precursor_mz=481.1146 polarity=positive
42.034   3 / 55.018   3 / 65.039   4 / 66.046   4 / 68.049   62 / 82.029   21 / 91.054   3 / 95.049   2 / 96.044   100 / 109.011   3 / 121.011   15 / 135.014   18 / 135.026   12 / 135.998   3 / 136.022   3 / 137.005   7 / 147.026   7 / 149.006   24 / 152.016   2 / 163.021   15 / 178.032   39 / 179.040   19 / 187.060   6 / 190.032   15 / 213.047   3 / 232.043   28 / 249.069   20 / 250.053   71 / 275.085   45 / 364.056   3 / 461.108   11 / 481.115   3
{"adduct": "[M+H]+", "formula": "C21H19F3N4O4S", "smiles": "c1(C(=O)NCCNc2ccc(C(F)(F)F)cc2[N+](=O)[O-])ccccc1SCc1cc(C)no1", "instrument": "Orbitrap ID-X, MSn scans merged into one pseudo-MS2", "collision_energy": "merged NCE 15/20/40/60"}
